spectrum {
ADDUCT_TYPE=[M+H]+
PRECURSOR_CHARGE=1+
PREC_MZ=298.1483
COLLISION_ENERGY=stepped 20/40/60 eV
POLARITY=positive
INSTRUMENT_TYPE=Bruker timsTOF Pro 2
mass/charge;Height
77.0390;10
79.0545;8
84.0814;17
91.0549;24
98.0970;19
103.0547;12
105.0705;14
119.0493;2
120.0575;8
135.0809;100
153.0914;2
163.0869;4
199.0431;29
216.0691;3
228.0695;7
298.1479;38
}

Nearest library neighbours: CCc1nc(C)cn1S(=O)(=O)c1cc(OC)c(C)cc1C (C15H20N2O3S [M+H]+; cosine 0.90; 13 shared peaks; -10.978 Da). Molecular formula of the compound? C15H23NO3S. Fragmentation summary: 199.0431 C9H11O3S+; 135.0809 C9H11O+; 91.0549 C7H7+. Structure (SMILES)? Cc1cc(C)c(S(=O)(=O)N2CCCCC2C)cc1OC.
